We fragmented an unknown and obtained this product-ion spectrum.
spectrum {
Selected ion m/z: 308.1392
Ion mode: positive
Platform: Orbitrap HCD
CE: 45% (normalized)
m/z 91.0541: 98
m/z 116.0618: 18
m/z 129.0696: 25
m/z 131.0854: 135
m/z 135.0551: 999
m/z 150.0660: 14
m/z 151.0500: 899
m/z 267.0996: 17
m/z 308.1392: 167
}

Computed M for [M+H]+: 308.1392 - 1.0073 = 307.1319
At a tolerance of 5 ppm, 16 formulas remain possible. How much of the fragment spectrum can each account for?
C18H17N3O2 -0.5 ppm, 100%
C8H15F2N9O2 +0.8 ppm, 100%
C9H19FN7O2P -0.9 ppm, 100%
C15H18FN3O3 -4.2 ppm, 99%
C11H14FN9O +4.5 ppm, 58%
Candidate C18H17N3O2 preferred (-0.5 ppm, RDBE 12); candidates such as C8H15F2N9O2 achieve the same coverage only with more heteroatom kinds.
Observed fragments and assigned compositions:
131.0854 C10H11+, loss of C8H7N3O2
91.0541 C7H7+, loss of C11H11N3O2; benzyl/tropylium
Solution: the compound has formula C18H17N3O2 and SMILES Cn1ccc(-c2noc(C(c3ccccc3)C3CC3)n2)cc1=O.
